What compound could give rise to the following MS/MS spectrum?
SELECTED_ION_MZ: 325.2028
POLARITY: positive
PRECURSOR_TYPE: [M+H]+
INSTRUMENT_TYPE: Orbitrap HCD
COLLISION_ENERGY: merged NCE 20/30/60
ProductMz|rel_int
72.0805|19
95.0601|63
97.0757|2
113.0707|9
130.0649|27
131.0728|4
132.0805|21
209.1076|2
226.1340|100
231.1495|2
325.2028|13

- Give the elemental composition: C19H24N4O
- Structure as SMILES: Cc1cc(CN2Cc3ccccc3CC2C(=O)N2CCCC2)n[nH]1
